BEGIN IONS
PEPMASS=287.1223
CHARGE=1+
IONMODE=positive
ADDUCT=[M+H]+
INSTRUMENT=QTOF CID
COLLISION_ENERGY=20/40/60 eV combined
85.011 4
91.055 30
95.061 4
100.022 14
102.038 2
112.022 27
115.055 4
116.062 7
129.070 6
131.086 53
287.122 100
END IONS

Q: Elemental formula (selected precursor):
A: C16H19N2OS+
Q: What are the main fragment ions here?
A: 131.086 C10H11+, 112.022 C5H6NS+, 91.055 C7H7+
Q: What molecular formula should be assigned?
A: C16H18N2OS
Q: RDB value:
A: 9
Q: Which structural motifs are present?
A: amide, benzene ring, thiazole
Q: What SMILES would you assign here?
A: Cc1ncsc1CNC(=O)C1CCc2ccccc2C1
